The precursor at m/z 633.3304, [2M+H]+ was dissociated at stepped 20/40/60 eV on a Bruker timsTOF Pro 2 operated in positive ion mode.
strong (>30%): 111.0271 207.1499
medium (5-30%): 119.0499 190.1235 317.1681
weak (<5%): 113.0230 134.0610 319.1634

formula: C18H24N2OS
groups: amide, secondary amine, benzene ring, thiophene
smiles: CCC(C)NC(=O)c1cccc(CNC(C)c2cccs2)c1
